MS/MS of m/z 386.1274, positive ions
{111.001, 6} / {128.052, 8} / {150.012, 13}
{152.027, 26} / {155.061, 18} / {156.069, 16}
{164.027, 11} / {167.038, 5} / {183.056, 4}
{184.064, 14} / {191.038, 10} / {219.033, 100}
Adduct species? [M+H]+. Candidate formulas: C11H22ClFN7O3P (+1.8 ppm), C20H20ClN3O3 (+2.1 ppm), C12H17FN9O3P (+6.6 ppm), C24H20NO2P (-7.9 ppm); 121 CHNOPSFCl formulas within 10 ppm. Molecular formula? C20H20ClN3O3. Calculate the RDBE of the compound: 12. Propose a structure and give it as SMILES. Cc1ccc(C2COCCN2C(=O)c2cnn(-c3ccccc3Cl)c2C)o1. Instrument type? Bruker timsTOF Pro 2. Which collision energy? 60 eV. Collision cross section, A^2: 190.9.
